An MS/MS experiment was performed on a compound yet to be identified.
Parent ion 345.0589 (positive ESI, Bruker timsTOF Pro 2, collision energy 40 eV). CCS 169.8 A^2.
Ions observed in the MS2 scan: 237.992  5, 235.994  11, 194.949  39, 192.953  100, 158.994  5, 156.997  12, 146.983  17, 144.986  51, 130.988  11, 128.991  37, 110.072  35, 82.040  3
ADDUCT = [M+H]+
NEUTRAL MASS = 344.0510
PRECURSOR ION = C13H15ClFN4O2S+
FRAGMENTS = 235.994 C8H8ClFNO2S+, 192.953 C6H3ClFO2S+, 128.991 C6H3ClF+
FORMULA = C13H14ClFN4O2S
RDBE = 8
GROUPS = sulfonamide; benzene ring; aryl fluoride; aryl chloride
SMILES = c1ccc(F)c(S(=O)(=O)NCCn2cnnc2C2CC2)c1Cl
